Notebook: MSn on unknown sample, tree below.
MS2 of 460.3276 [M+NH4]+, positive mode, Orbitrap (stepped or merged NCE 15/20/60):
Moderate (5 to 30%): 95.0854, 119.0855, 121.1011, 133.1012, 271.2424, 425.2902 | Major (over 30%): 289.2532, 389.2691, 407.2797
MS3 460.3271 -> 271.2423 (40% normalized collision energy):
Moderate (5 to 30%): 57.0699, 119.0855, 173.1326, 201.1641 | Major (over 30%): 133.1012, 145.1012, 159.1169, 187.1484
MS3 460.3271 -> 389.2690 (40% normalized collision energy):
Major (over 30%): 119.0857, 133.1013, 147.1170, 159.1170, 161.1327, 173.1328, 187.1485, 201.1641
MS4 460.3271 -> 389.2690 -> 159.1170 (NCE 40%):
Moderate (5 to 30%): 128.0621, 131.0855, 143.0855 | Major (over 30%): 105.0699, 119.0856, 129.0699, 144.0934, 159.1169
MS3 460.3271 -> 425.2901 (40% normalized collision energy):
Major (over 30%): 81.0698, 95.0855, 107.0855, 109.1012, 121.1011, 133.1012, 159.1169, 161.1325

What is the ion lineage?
C24H46NO7+ -(C4H15NO7)-> C20H31+
C24H46NO7+ -(H9NO3)-> C24H37O4+ -(C12H22O4)-> C12H15+
C24H46NO7+ -(H5NO)-> C24H41O6+
Elemental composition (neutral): C24H42O7. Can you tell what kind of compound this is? Diterpenoids. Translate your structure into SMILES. OC(=O)CCC(=O)OCCC(C)CCC1(C)C(C)CCC2(C)C1CC(O)C(O)C2(C)O.
